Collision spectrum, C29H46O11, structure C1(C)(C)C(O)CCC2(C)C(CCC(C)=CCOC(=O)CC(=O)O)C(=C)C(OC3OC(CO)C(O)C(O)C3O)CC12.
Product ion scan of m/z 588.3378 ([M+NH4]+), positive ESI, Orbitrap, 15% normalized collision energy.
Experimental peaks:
strong (>30%): 269.227 287.237
medium (5-30%): 305.248 373.238 391.248
weak (<5%): 187.148 431.280 449.290
